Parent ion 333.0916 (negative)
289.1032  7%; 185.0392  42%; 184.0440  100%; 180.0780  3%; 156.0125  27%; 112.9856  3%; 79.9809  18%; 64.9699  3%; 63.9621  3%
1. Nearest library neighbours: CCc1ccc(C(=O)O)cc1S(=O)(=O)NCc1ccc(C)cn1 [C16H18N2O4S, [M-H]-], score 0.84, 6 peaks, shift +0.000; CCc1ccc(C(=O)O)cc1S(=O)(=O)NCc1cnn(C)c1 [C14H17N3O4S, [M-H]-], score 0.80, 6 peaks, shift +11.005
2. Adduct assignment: [M-H]-
3. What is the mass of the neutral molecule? 334.0987
4. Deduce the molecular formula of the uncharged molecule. C16H18N2O4S
5. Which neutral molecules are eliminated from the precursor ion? CO2 (carbon dioxide) to 289.1032
6. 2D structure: CCc1ccc(S(=O)(=O)NC(C)c2cccnc2)cc1C(=O)O
7. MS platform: Orbitrap ID-X
8. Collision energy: NCE 30
